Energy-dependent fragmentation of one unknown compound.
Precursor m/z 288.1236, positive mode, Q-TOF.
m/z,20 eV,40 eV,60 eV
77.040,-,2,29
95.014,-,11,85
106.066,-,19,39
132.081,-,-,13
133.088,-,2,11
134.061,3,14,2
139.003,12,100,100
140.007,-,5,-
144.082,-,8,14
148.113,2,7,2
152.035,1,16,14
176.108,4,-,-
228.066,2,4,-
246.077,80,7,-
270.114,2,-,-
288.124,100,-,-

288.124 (C16H18NO4+) rules the low-energy spectrum, and 139.003 (C6H3O4+) rules the high-energy one.
{"adduct": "[M+H]+", "fragments": "246.077 C13H12NO4+; 152.035 C7H6NO3+; 144.082 C10H10N+; 139.003 C6H3O4+; 134.061 C8H8NO+; 133.088 C9H11N+; 132.081 C9H10N+; 106.066 C7H8N+", "formula": "C16H17NO4", "smiles": "CC(C)c1ccc(N(C)C(=O)c2ccc(C(=O)O)o2)cc1"}
